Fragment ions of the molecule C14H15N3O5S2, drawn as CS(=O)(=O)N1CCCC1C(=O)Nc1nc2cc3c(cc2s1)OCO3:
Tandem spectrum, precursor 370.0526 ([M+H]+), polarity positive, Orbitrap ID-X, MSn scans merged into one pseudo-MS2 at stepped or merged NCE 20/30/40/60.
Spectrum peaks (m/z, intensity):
strong (>30%): 70.0649 [C4H8N+] 148.0425 [C5H10NO2S+]
medium (5-30%): 78.9848 [CH3O2S+] 137.0167 [C6H5N2S+] 165.0116 [C7H5N2OS+] 195.0222 [C8H7N2O2S+] 370.0516 [C14H16N3O5S2+]
weak (<5%): 110.0058
